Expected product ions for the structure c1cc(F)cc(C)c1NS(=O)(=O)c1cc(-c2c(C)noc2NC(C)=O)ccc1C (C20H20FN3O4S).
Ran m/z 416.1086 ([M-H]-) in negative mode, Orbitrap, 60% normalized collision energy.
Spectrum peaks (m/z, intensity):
{"msms": [[41.998, 15, "CNO-"], [116.051, 29], [124.057, 43, "C7H7FN-"], [134.041, 13], [143.074, 32, "C10H9N-"], [144.082, 37, "C10H10N-"], [160.077, 18], [180.013, 16], [182.028, 17], [186.080, 21], [187.064, 100], [202.051, 18]]}
